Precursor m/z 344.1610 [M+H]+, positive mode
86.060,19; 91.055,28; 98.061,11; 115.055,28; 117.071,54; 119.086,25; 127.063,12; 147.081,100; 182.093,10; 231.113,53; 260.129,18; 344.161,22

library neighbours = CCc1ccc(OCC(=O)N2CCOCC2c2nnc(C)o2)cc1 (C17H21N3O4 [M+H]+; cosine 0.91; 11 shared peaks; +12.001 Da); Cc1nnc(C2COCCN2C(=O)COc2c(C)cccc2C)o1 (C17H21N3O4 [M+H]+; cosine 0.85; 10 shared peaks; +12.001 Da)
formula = C18H21N3O4
smiles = Cc1nnc(C2COCCN2C(=O)COc2ccc3c(c2)CCC3)o1
instrument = Bruker timsTOF Pro 2
collision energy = 20/40/60 eV combined
ccs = 174.3
